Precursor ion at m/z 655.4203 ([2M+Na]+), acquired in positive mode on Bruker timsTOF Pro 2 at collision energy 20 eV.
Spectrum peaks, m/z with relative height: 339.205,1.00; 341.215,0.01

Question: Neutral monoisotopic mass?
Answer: 316.2151
Question: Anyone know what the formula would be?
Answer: C19H28N2O2
Question: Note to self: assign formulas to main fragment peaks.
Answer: 339.205 C19H28N2NaO2+
